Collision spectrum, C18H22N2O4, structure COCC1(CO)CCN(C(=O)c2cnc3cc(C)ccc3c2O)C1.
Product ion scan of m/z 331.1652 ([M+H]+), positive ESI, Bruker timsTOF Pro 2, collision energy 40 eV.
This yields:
productMz: [186.0554,146.1178,96.0812,158.0604,114.0918,130.0655,142.0656]
int: [100,38,17,8,6,6,3]
CCS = 180.7
